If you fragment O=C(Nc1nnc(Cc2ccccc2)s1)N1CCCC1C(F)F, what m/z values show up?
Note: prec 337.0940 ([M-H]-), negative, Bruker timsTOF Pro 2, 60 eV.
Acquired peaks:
**s [30-100%]** 120.020 148.051 168.058
**m [5-30%]** 78.035 91.030 100.057 105.045 116.050 133.028 188.063
**w [0-5%]** 66.010 80.051 93.045 120.056 133.013 141.046
